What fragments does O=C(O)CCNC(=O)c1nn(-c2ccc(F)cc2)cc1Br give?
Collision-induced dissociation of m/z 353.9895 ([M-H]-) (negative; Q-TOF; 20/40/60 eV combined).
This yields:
m/z (Th);RelativeIntensity;label
353.988;100;C13H10BrFN3O3-
281.967;9;
240.960;12;
238.964;9;C9H5BrFN2-
159.036;60;C9H4FN2-
139.025;4;
78.919;40;Br-
Collision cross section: 180.6
